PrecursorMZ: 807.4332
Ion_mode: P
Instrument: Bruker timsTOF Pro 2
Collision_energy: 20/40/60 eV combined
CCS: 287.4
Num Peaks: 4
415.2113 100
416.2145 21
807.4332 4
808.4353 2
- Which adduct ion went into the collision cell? [2M+Na]+
- Proposed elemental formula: C23H28N4O2
